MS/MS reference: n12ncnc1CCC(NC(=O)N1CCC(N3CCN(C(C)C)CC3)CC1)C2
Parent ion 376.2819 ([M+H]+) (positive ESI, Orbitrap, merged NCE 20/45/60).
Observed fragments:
42.0338 2
55.0541 10
56.0493 17
67.0540 3
84.0806 47
87.0915 7
111.0915 2
122.0711 8
126.1151 8
129.1386 19
141.1387 3
165.0772 100
195.1368 5
210.1604 3
212.2124 32
248.1510 3
376.2819 48
